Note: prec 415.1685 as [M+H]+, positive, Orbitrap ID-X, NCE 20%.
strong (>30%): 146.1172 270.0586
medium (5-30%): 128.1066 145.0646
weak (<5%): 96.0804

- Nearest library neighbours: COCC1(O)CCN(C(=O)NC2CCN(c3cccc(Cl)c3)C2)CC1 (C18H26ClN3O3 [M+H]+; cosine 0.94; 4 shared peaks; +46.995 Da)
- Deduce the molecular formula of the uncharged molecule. C22H26N2O4S
- Precursor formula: C22H27N2O4S+
- Assign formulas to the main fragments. 270.0586 C15H12NO2S+; 146.1172 C7H16NO2+; 145.0646 C10H9O+; 128.1066 C7H14NO+; 96.0804 C6H10N+
- Report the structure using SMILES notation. COCC1(O)CCN(C(=O)c2ccsc2NC(=O)c2ccc3c(c2)CCC3)CC1
